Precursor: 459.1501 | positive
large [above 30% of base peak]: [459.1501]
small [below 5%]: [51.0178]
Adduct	[M+H]+
Formula	C21H27BrN6O
Rdbe	11
Instrument	Orbitrap ID-X
Collision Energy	20% (normalized)
